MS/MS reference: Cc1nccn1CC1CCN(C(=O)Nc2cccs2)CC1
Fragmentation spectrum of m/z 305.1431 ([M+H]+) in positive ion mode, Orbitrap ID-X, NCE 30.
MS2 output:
mz,intensity
83.060,8
98.096,100
178.134,2
180.150,3
206.129,2
223.090,10
305.144,13
